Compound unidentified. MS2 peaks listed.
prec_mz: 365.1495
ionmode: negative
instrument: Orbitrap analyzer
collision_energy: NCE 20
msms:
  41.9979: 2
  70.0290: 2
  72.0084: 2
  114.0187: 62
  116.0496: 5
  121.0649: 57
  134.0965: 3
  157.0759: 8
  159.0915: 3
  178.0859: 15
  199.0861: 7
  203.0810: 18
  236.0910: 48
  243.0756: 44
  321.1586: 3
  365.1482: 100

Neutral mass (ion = [M-H]-): 365.1495 + 1.0073 = 366.1568 Da.
Entry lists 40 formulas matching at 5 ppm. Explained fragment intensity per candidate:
C11H20F2N8O4 -2.1 ppm, 91%
C19H24F2N2OS -2.6 ppm, 86%
C21H22N2O4 -3.2 ppm, 100%
C12H24FN6O4P -3.5 ppm, 88%
Going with C21H22N2O4 here - most fragments fit it, -3.2 ppm off, RDBE 12.
So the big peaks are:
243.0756 C13H11N2O3-, loss of C8H10O
236.0910 C12H14NO4-, loss of C9H7N
203.0810 C11H11N2O2-, loss of C10H10O2
199.0861 C12H11N2O-, loss of C9H10O3
178.0859 C10H12NO2-, loss of C11H9NO2
157.0759 C10H9N2-, loss of C11H12O4
121.0649 C8H9O-, loss of C13H12N2O3
116.0496 C8H6N-, loss of C13H15NO4
114.0187 C4H4NO3-, loss of C17H17NO
Substructure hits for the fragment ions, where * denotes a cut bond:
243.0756 *CC(=O)NC(Cc1c[nH]c2ccccc12)C(=O)O
236.0910 *C(NC(=O)COc1cc(C)ccc1C)C(=O)O
203.0810 *NC(Cc1c[nH]c2ccccc12)C(=O)O
199.0861 *CC(=O)NC(*)Cc1c[nH]c2ccccc12
Conclusion: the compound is Cc1ccc(C)c(OCC(=O)NC(Cc2c[nH]c3ccccc23)C(=O)O)c1, formula C21H22N2O4.
